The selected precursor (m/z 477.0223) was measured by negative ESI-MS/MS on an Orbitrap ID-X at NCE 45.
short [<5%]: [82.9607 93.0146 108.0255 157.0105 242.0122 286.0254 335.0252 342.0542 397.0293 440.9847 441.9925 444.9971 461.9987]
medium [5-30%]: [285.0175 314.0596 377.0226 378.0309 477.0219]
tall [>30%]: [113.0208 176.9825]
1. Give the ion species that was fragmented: [M-H]-
2. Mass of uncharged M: 478.0314
3. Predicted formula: C20H13ClF2N4O4S
4. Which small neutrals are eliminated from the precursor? CH3 (a methyl radical) to 461.9987
5. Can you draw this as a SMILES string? COc1ncc(-c2ccc3ncc(Cl)c(=O)n3c2)cc1NS(=O)(=O)c1ccc(F)cc1F
6. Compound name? PI3K/mTOR Inhibitor-2
